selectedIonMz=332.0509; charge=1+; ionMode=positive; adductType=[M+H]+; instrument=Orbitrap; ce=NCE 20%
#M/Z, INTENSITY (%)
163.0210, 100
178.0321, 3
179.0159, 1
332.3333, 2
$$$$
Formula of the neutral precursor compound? C17H14ClNO2S. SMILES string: O=C(Cc1ccccc1Cl)NCc1ccc(-c2cccs2)o1.
